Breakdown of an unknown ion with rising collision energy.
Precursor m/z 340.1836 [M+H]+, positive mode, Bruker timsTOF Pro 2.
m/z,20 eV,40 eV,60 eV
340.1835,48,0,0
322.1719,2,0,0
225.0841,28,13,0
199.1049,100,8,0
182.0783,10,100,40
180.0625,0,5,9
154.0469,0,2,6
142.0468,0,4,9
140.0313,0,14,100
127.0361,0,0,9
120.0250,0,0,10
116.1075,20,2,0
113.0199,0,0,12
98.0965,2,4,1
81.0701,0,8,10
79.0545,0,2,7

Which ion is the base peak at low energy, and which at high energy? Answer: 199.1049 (C10H13F2N2+) and 140.0313 (C7H4F2N+), respectively.
FRAGMENTS	225.0841 C11H11F2N2O+, 199.1049 C10H13F2N2+, 182.0783 C10H10F2N+, 140.0313 C7H4F2N+, 116.1075 C6H14NO+, 113.0199 C6H3F2+, 81.0701 C6H9+
FORMULA	C17H23F2N3O2
NAME	1-[1-(2,4-difluorophenyl)pyrrolidin-3-yl]-3-[(2-hydroxycyclopentyl)methyl]urea
SMILES	c1cc(N2CCC(NC(=O)NCC3CCCC3O)C2)c(F)cc1F
